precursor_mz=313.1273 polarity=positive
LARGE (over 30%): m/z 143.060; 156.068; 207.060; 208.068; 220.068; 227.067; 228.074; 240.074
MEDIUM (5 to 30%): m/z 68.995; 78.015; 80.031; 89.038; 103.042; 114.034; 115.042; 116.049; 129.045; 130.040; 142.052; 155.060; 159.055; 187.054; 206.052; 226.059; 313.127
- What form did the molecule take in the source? [M+H]+
- Formulas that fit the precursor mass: C14H15F3N4O (+0.7 ppm), C11H25ClN4S2 (-2.9 ppm), C12H20N6S2 (+3.0 ppm); 21 CHNOPSFCl formulas within 5 ppm
- Molecular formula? C14H15F3N4O
- Can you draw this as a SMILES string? CCNC(=O)CN(C)c1nc(C(F)(F)F)nc2ccccc12
- MS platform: Orbitrap ID-X, MSn scans merged into one pseudo-MS2
- Collision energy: merged NCE 20/40/45/60
